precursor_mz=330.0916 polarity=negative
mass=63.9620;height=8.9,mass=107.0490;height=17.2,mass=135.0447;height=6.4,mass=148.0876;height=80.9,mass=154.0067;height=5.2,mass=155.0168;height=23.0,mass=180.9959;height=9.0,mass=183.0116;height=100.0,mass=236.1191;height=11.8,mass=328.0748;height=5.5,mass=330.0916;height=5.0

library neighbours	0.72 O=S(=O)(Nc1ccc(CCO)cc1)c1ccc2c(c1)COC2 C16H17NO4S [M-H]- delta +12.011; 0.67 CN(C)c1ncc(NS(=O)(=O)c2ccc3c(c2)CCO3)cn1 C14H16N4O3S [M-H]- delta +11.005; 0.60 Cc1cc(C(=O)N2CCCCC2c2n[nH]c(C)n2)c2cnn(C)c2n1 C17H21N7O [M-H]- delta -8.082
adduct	[M-H]-
candidate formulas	C16H17N3O3S (-0.6 ppm), C15H19ClFNO4 (+0.6 ppm), C12H20ClF2NO5 (-2.8 ppm), C16H20ClF2NS (+4.7 ppm); 34 CHNOPSFCl formulas within 5 ppm
formula	C16H17N3O3S
fragments	183.0116 C8H7O3S-, 155.0168 C7H7O2S-, 148.0876 C8H10N3-
smiles	O=S(=O)(Nc1cnc(CC2CC2)nc1)c1ccc2c(c1)COC2
instrument	Orbitrap ID-X
collision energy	NCE 60%
